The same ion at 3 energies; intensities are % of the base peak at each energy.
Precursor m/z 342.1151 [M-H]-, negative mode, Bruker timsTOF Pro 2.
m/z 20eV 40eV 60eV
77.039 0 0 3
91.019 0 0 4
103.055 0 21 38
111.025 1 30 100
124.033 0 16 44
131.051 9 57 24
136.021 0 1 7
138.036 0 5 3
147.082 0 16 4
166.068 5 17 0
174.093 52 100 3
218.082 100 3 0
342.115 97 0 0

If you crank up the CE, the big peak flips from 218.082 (C12H12NO3-) to 111.025 (C6H4FO-).
Q: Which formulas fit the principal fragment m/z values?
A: 218.082 C12H12NO3-, 174.093 C11H12NO-, 166.068 C9H9FNO-, 131.051 C9H7O-, 124.033 C7H5FO-, 111.025 C6H4FO-, 103.055 C8H7-
Q: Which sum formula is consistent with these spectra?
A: C19H18FNO4
Q: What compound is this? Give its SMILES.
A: O=C(O)c1ccccc1CCC(=O)N1CCOc2ccc(F)cc2C1
Q: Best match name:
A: 2-[3-(7-fluoro-2,3,4,5-tetrahydro-1,4-benzoxazepin-4-yl)-3-oxopropyl]benzoic acid
